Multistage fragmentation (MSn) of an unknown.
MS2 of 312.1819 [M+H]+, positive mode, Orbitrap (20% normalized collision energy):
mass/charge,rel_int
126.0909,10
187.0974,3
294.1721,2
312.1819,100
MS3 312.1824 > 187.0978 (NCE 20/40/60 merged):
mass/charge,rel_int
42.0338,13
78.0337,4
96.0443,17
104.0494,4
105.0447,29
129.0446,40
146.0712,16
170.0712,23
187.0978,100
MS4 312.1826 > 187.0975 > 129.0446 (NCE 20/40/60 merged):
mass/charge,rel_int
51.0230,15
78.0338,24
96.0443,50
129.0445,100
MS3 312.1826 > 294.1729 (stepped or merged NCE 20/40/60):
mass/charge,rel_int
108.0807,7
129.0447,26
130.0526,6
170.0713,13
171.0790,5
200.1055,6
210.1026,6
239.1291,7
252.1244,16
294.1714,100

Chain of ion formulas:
C17H22N5O+ -(C7H11NO)-> C10H11N4+ -(C2H6N2)-> C8H5N2+
C17H22N5O+ -(H2O)-> C17H20N5+
{"formula": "C17H21N5O", "smiles": "c1c(NC(C)CN2CCCC2=O)nc(C)nc1-c1ccccn1"}
